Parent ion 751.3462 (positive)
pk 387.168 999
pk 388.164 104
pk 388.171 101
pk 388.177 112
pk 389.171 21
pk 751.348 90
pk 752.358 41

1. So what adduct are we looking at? [2M+Na]+
2. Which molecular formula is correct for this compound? C22H24N2O3
3. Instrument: Bruker timsTOF Pro 2
4. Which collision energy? 20 eV
5. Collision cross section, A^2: 273.2
